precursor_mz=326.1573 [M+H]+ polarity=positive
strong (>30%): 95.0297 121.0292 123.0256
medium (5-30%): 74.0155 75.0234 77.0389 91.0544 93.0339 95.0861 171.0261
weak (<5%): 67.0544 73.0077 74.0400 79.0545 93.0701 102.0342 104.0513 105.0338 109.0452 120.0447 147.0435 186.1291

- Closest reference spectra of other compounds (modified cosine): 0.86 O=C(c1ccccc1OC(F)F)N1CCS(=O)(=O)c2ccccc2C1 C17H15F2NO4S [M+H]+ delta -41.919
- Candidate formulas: C17H21F2NO3 (+3.3 ppm), C15H23F4NS (+4.0 ppm), C16H23NO6 (-7.7 ppm); 33 CHNOPSFCl formulas within 10 ppm
- Provide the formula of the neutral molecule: C17H21F2NO3
- Structure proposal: C1CN(C(=O)c2ccccc2OC(F)F)CC2(CCCCC2)O1
- Instrument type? Bruker timsTOF Pro 2
- CE: 60 eV
- Collision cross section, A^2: 169.7
